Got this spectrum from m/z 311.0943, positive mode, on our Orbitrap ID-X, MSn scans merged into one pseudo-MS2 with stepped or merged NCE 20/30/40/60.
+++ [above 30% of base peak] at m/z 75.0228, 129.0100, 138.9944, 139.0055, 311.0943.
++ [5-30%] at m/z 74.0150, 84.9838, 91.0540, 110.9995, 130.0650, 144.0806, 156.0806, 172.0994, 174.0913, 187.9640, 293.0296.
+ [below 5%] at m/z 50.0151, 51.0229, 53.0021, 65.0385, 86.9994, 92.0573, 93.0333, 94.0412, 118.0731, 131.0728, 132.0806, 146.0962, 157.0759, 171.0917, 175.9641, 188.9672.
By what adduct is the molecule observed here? [M+H-H2O]+. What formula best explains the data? C18H17ClN2O2. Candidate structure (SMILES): Cn1cc(C(O)CNC(=O)c2cccc(Cl)c2)c2ccccc21.
